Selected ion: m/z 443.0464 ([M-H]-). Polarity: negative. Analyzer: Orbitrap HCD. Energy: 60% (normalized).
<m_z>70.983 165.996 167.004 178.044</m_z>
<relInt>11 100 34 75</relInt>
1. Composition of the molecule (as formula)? C17H15F3N4O3S2
2. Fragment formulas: 178.044 C8H8N3S-; 165.996 C7H4NO2S-
3. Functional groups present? amide, sulfone, benzene ring, thiophene, trifluoromethyl
4. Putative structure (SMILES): Cc1nnc2sc(C(=O)NCc3ccc(S(=O)(=O)C(F)(F)F)cc3)c(N)c2c1C
